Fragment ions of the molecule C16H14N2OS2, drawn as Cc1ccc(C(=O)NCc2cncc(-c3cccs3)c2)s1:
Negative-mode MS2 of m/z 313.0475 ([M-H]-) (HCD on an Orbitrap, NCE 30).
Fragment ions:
Dominant (> 30 %)	97.0111 [C5H5S-] / 215.0273 [C11H7N2OS-]
Intermediate (5–30 %)	160.0219 [C9H6NS-] / 298.0226 [C15H10N2OS2-] / 313.0459 [C16H13N2OS2-]
